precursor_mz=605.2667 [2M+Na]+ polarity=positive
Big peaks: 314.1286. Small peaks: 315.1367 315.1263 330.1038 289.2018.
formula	C15H18FN3O2
precursor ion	C30H36F2N6NaO4+
instrument	Bruker timsTOF Pro 2
collision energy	40 eV
ccs	230.3
